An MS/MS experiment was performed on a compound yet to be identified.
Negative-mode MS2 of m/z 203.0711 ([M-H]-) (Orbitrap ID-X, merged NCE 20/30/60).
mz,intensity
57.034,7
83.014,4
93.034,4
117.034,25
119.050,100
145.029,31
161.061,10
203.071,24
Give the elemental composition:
C12H12O3
Best-matching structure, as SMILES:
CC(=O)C=C(O)C=Cc1ccc(O)cc1
